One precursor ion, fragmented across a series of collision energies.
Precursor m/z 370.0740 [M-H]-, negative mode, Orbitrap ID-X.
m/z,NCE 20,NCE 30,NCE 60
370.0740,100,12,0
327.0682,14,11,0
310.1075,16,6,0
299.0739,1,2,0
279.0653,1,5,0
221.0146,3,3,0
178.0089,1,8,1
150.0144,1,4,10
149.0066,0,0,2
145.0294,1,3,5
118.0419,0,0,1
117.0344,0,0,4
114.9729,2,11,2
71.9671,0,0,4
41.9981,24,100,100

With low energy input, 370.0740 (C19H16NO5S-) is the prominent product ion; with high energy input, 41.9981 (CNO-) is.
1. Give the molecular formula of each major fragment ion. 327.0682 C18H15O4S-, 310.1075 C18H16NO4-, 114.9729 C3HNO2S-, 41.9981 CNO-
2. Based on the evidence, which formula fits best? C19H17NO5S
3. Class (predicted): Organooxygen compounds / Carbonyl compounds
4. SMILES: COc1cccc(C(=O)COc2ccc(CC3SC(=O)NC3=O)cc2)c1
